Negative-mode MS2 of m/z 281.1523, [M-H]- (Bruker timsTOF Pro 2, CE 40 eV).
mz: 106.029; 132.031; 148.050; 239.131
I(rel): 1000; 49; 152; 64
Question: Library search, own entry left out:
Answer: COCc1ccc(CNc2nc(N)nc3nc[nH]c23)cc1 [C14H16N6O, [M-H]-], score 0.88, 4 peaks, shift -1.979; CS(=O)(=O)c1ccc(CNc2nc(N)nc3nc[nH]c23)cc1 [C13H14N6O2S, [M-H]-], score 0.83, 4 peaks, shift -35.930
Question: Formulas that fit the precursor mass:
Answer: C15H18N6 (+1.0 ppm), C11H23FN2O5 (+1.7 ppm), C14H22F4O (-3.9 ppm), C12H24F2N2OS (+6.5 ppm); 19 CHNOPSFCl formulas within 10 ppm
Question: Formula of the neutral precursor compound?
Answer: C15H18N6
Question: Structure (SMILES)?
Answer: CC(C)c1cccc(Cn2cnc3c(N)nc(N)nc32)c1
